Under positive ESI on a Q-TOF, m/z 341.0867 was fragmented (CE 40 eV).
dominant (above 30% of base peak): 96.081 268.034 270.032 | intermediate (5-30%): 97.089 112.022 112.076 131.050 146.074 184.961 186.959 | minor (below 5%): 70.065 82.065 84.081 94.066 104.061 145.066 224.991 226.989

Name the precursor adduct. [M+H]+. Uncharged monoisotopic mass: 340.0786. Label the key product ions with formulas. 268.034 C12H15BrNO+; 146.074 C10H10O+; 96.081 C6H10N+. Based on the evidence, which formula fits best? C15H21BrN2O2. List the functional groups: amide; tertiary amine; benzene ring; piperidine; aryl bromide. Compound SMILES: N1(CC(=O)N(C)C)CCC(Oc2cccc(Br)c2)CC1. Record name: 2-[4-(3-bromophenoxy)piperidin-1-yl]-N,N-dimethylacetamide.
